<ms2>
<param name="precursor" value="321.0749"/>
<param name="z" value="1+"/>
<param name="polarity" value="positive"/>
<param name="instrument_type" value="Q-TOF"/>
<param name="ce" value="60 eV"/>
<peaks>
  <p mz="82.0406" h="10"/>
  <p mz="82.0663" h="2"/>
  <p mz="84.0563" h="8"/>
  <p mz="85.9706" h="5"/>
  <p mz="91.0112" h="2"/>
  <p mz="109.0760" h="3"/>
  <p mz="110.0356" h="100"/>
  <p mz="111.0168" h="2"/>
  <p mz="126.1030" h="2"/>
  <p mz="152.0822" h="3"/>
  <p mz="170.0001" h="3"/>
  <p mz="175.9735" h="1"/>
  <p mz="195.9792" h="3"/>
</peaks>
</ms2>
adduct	[M+H]+
formula	C10H11F3N6OS
fragments	110.0356 C4H4N3O+, 84.0563 C3H6N3+
groups	urea; pyrazole; trifluoromethyl
smiles	CCCn1cc(NC(=O)Nc2nnc(C(F)(F)F)s2)cn1
